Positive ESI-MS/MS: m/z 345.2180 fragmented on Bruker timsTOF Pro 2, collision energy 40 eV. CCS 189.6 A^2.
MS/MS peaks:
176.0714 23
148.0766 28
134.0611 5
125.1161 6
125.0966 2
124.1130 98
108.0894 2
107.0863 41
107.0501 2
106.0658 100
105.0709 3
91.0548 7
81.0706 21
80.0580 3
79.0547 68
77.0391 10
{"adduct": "[M+H]+", "neutral_mass": "344.2100", "precursor_ion": "C20H29N2O3+", "formula": "C20H28N2O3", "smiles": "CCOC1CC(NC(=O)Cc2ccc(NC(C)=O)cc2)C12CCCC2", "name": "2-(4-acetamidophenyl)-N-{3-ethoxyspiro[3.4]octan-1-yl}acetamide"}
